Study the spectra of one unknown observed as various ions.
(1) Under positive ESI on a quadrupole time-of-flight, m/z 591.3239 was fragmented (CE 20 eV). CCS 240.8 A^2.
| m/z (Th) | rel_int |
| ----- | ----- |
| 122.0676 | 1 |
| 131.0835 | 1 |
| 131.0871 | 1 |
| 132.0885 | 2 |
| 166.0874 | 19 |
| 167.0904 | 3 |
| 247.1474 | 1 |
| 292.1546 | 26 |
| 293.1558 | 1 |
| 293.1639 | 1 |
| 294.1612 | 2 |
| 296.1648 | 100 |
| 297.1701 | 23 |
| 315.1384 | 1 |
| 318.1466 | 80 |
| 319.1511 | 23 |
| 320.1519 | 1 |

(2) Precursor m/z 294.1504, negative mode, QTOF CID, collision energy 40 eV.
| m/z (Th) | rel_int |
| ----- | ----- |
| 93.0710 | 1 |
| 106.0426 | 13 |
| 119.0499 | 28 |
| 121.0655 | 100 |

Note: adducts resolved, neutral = 295.1583 from 591.3239 as [2M+H]+, 295.1577 from 294.1504 as [M-H]-.
Question: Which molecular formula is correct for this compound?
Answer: C19H21NO2
Question: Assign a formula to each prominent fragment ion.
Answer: from the [M-H]- precursor, 121.0655 C8H9O-, 119.0499 C8H7O-, 106.0426 C7H6O-
Question: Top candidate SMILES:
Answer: CC(C(=O)NC1CCCc2ccccc21)c1cccc(O)c1
